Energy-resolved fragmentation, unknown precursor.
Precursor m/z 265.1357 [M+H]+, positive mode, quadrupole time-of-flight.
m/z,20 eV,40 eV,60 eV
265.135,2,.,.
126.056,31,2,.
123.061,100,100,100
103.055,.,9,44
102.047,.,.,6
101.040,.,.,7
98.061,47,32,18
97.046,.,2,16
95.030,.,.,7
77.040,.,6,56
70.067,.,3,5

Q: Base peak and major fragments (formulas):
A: 126.056 C6H8NO2+; 123.061 C8H8F+; 98.061 C5H8NO+; 97.046 C6H6F+
Q: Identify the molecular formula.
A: C14H17FN2O2
Q: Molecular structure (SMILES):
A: Cc1cc(CNC(=O)CN2CCCC2=O)ccc1F
